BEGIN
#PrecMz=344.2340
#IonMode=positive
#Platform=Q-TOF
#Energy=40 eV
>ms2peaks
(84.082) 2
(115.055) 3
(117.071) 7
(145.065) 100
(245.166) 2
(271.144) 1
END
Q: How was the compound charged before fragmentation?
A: [M+H]+
Q: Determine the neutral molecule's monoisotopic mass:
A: 343.2260
Q: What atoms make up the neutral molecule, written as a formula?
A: C20H29N3O2
Q: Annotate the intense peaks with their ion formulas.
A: 145.065 C10H9O+, 117.071 C9H9+
Q: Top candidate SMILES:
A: CC(C)(C)NC(=O)N1CCC(NC(=O)c2ccc3c(c2)CCC3)CC1
